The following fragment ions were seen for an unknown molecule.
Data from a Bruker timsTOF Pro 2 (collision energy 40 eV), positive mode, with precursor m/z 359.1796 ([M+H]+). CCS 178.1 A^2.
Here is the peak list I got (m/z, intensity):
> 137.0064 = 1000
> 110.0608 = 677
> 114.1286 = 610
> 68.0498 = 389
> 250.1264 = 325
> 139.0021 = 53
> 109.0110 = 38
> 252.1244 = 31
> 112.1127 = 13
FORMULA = C20H26N2O2S
SMILES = Cc1noc(C)c1CSc1ccccc1C(=O)N1CCCCCCC1
